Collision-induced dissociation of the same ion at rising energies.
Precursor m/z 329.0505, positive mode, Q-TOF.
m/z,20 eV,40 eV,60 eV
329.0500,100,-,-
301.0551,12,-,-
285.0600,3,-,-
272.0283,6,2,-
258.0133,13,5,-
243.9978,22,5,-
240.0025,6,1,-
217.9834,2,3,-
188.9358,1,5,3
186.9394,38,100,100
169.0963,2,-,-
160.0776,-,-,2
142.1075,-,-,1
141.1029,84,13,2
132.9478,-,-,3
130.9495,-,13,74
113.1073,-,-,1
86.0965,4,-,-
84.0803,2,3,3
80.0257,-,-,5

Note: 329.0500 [C13H18BrN2O3+] is the top peak at low CE, replaced by 186.9394 [C6H4BrO2+] once the energy is high.
Which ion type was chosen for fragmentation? [M+H]+. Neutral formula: C13H17BrN2O3. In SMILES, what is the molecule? CCN1CCCN(C(=O)c2cc(C)c(Br)o2)CC1=O.
